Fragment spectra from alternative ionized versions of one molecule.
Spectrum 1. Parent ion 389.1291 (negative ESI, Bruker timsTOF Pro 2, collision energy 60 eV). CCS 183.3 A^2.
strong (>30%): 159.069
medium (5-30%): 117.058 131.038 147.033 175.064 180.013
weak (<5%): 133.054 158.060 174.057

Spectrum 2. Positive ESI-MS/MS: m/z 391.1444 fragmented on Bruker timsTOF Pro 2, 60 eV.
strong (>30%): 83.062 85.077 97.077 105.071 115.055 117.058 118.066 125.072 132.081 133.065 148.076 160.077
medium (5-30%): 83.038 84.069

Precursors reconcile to 390.1364 from 389.1291 as [M-H]-, 390.1371 from 391.1444 as [M+H]+.
1. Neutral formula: C18H22N4O4S
2. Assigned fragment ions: from the [M+H]+ precursor, 132.081 C9H10N+; 125.072 C6H9N2O+; 118.066 C8H8N+; 117.058 C8H7N+; 97.077 C5H9N2+
3. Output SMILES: c12cc(S(=O)(=O)N3CCN(Cc4ccon4)CC3)ccc1NC(=O)CCC2
4. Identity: 7-({4-[(1,2-oxazol-3-yl)methyl]piperazin-1-yl}sulfonyl)-2,3,4,5-tetrahydro-1H-1-benzazepin-2-one
